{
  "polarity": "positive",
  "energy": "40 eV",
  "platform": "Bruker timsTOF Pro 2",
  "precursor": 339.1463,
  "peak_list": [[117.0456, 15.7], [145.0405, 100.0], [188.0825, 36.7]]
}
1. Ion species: [M+H]+
2. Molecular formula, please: C18H18N4O3
3. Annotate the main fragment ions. 188.0825 C10H10N3O+, 145.0405 C8H5N2O+, 117.0456 C7H5N2+
4. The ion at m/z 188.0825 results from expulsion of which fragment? C8H9NO2
5. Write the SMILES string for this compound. CC(=O)Nc1cccc(OCCNC(=O)c2ccc3[nH]cnc3c2)c1
